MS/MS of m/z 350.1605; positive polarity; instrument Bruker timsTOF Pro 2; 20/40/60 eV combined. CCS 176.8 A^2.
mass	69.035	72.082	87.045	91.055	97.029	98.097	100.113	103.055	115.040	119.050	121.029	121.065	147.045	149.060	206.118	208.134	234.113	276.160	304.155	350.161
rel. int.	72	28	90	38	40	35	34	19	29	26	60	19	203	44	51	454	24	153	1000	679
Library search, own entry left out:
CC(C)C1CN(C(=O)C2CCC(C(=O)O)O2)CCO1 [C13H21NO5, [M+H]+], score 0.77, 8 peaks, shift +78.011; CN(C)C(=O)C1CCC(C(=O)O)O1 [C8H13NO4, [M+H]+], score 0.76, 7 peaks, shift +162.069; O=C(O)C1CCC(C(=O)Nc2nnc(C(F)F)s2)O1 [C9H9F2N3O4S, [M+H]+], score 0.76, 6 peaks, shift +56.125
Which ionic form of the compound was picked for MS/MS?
[M+H]+
Anyone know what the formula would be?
C18H23NO6
Groups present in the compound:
carboxylic acid, amide, benzene ring
Enter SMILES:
CCCN(CC1COc2ccccc2O1)C(=O)C1CCC(C(=O)O)O1
Name:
rac-(2R,5S)-5-{[(2,3-dihydro-1,4-benzodioxin-2-yl)methyl](propyl)carbamoyl}oxolane-2-carboxylic acid
